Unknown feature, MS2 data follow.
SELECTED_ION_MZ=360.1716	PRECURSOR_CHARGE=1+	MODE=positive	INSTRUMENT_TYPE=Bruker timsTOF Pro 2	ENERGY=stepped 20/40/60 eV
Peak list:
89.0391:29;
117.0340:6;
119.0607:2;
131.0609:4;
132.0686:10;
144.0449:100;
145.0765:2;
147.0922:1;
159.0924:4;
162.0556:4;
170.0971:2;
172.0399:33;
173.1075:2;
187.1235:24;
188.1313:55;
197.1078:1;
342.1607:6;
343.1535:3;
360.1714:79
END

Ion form [M+NH4]+; neutral M computed as 360.1716 - 18.0338 = 342.1378.
Mass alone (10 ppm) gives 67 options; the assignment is C19H19FN2O3, error -0.6 ppm, RDBE 11.
Proposed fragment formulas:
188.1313 C12H16N2+, loss of C7H7FNO3
187.1235 C12H15N2+, loss of C7H8FNO3
144.0449 C9H6NO+, loss of C10H17FN2O2
117.0340 C8H5O+, loss of C11H18FN3O2
89.0391 C7H5+, loss of C12H18FN3O3
Compound: 2-fluoro-4-hydroxy-N-{1-[(4-methylphenyl)methyl]-2-oxopyrrolidin-3-yl}benzamide. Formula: C19H19FN2O3. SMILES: c1(C)ccc(CN2CCC(NC(=O)c3ccc(O)cc3F)C2=O)cc1.
